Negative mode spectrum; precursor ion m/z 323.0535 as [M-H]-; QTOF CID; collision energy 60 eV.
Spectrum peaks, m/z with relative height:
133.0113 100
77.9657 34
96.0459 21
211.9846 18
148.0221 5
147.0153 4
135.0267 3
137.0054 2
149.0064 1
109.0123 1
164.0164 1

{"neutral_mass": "324.0602", "fragments": "211.9846 C8H6NO2S2-, 133.0113 C8H5S-, 96.0459 C5H6NO-, 77.9657 NO2S-", "formula": "C14H16N2O3S2", "smiles": "O=C1CCC(NS(=O)(=O)c2csc3ccccc23)CCN1"}
